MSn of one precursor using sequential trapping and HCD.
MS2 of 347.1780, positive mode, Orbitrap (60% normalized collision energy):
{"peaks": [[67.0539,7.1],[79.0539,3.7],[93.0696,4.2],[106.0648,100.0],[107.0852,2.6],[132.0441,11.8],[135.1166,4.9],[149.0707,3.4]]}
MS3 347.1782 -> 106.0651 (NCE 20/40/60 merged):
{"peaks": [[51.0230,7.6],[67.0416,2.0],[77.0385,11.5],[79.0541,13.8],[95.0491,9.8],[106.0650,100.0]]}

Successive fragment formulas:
C19H27N2O2S+ -(C12H19NO2S)-> C7H8N+
Adduct	[M+H]+
Formula	C19H26N2O2S
Smiles	C[S+]([O-])Cc1ccccc1NC(=O)NC1CC2CC1C1CCCC21
